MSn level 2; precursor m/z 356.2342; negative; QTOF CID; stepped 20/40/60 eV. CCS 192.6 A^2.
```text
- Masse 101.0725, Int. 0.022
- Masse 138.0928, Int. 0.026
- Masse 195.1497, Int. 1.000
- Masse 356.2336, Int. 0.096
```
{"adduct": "[M-H]-", "candidate_formulas": "C21H31N3O2 (-0.4 ppm), C18H35ClF3N (+1.3 ppm), C14H31N9S (-2.3 ppm), C14H28FN9O (+3.9 ppm), C17H27N9 (+7.1 ppm); 20 CHNOPSFCl formulas within 10 ppm", "formula": "C21H31N3O2", "precursor_ion": "C21H30N3O2-", "smiles": "C12(CCCCC1)CN(C(=O)NC(CC)c1ccccc1)CCN2C(C)=O"}
